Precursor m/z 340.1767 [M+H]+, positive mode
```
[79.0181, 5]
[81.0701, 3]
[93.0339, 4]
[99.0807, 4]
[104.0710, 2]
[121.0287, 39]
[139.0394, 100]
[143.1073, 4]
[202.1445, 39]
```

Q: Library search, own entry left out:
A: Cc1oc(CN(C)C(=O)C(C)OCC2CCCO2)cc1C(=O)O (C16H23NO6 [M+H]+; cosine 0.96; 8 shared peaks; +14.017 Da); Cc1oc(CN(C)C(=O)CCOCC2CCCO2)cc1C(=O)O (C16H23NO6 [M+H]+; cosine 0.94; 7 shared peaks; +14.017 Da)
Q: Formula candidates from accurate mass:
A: C14H26FNO7 (+0.3 ppm), C17H25NO6 (+3.6 ppm), C11H26FN7S2 (+5.6 ppm); 29 CHNOPSFCl formulas within 10 ppm
Q: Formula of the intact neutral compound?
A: C17H25NO6
Q: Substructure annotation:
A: carboxylic acid, amide, furan
Q: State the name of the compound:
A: 2-methyl-5-({N-methyl-2-[(oxan-2-yl)methoxy]propanamido}methyl)furan-3-carboxylic acid
Q: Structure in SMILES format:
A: Cc1oc(CN(C)C(=O)C(C)OCC2CCCCO2)cc1C(=O)O
Q: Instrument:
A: Bruker timsTOF Pro 2
Q: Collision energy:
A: 20/40/60 eV combined
